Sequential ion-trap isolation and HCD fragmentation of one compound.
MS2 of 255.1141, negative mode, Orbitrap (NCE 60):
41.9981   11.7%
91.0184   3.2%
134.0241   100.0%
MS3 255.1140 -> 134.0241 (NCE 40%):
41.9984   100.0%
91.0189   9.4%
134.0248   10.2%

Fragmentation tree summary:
C15H15N2O2- -(C8H11N)-> C7H4NO2-
adduct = [M-H]-
formula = C15H16N2O2
smiles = CCC(=O)Nc1cccc(OCc2cccnc2)c1
